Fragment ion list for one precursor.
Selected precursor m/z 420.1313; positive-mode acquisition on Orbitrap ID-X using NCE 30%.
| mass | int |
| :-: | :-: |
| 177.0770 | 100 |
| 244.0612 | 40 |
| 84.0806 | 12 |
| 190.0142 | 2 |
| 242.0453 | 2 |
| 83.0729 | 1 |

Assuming [M+H]+, what neutral mass results? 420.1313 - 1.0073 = 419.1240 Da.
Accurate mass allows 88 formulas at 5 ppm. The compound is C16H20F3N5O3S (+0.3 ppm, 8 rings plus double bonds).
Interpretation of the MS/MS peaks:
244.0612 C8H13F3NO2S+, loss of C8H8N4O
177.0770 C8H9N4O+, loss of C8H12F3NO2S
84.0806 C5H10N+, loss of C11H11F3N4O3S; tetrahydropyridinium (piperidine type)
Observed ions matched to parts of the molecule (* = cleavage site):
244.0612 *C1CCN(S(=O)(=O)CCC(F)(F)F)CC1
177.0770 *Oc1ncc(-c2cnn(C)c2)cn1
84.0806 *C1CCN(*)CC1
So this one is 5-(1-methyl-1H-pyrazol-4-yl)-2-{[1-(3,3,3-trifluoropropanesulfonyl)piperidin-4-yl]oxy}pyrimidine, C16H20F3N5O3S, with SMILES Cn1cc(-c2cnc(OC3CCN(S(=O)(=O)CCC(F)(F)F)CC3)nc2)cn1.
